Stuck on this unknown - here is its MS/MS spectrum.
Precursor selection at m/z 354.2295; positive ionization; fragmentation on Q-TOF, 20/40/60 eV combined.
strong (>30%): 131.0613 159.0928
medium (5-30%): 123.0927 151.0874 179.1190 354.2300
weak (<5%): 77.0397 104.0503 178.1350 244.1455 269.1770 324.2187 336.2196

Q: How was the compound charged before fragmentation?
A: [M+H]+
Q: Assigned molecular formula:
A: C20H27N5O
Q: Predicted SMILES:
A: CCn1nc(CNC2CCOC2c2c(C)nn(C)c2C)c2ccccc21
